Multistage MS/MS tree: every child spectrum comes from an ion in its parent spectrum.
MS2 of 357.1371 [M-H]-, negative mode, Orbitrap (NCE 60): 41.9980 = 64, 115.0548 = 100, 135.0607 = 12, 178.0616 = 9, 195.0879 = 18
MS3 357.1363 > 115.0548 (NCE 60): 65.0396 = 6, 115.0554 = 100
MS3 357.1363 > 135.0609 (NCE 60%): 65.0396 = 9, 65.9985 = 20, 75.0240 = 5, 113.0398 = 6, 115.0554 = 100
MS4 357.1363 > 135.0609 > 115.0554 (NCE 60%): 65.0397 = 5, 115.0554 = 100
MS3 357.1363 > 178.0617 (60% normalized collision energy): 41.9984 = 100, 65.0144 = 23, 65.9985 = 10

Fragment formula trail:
C18H18FN4O3- -(C9H11FN4O3)-> C9H7-
C18H18FN4O3- -(C9H10N4O3)-> C9H8F- -(FH)-> C9H7-
C18H18FN4O3- -(C10H10FNO)-> C8H8N3O2-
{"formula": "C18H19FN4O3", "smiles": "O=C(CC=Cc1ccccc1F)NC1CCN(c2cc(=O)[nH]c(=O)[nH]2)C1"}
